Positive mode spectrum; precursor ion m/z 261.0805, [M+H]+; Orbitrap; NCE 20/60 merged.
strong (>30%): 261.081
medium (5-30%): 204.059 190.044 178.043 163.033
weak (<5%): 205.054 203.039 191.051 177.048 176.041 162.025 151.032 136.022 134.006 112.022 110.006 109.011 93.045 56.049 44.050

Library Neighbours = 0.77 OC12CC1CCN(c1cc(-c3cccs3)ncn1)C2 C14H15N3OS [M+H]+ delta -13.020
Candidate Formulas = C12H12N4OS (+0.2 ppm), C13H18Cl2O (-0.9 ppm), C9H19ClFO3P (-4.7 ppm); 14 CHNOPSFCl formulas within 5 ppm
Formula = C12H12N4OS
Fragments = 204.059 C10H10N3S+, 190.044 C9H8N3S+, 178.043 C8H8N3S+, 163.033 C8H7N2S+, 162.025 C8H6N2S+
Smiles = O=C1CN(c2cc(-c3cccs3)ncn2)CCN1
Name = 4-[6-(thiophen-2-yl)pyrimidin-4-yl]piperazin-2-one
